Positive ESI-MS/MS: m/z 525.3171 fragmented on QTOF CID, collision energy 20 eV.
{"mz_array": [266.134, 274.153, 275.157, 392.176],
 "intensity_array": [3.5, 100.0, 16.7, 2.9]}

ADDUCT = [2M+Na]+
NEUTRAL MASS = 251.1634
FORMULA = C13H21N3O2
FRAGMENTS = 274.153 C13H21N3NaO2+
